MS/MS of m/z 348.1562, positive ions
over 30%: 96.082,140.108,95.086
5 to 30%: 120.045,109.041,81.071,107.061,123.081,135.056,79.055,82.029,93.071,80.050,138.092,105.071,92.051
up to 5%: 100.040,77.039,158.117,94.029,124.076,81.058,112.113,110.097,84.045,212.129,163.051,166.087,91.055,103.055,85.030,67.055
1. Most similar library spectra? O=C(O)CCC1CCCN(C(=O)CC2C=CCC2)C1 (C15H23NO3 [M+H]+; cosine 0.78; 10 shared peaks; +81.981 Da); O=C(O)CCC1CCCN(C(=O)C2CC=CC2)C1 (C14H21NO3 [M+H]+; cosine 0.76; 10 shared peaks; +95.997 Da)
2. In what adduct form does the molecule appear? [M+H]+
3. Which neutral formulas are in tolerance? C10H18F5N7O (-1.1 ppm), C17H21N3O5 (+2.3 ppm), C12H21F4N3O4 (+6.1 ppm), C13H22F5N3S (+10.0 ppm); 60 CHNOPSFCl formulas within 10 ppm
4. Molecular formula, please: C17H21N3O5
5. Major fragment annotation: 140.108 C8H14NO+, 135.056 C7H7N2O+, 123.081 C8H11O+, 109.041 C5H5N2O+, 107.061 C6H7N2+, 96.082 C6H10N+, 95.086 C7H11+, 81.071 C6H9+
6. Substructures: carboxylic acid, amide, piperidine, furan
7. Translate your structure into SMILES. O=C(O)CCC1CCCN(C(=O)CCc2nc(-c3ccoc3)no2)C1
8. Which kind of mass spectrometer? Bruker timsTOF Pro 2
9. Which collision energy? 60 eV
10. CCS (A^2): 182.9
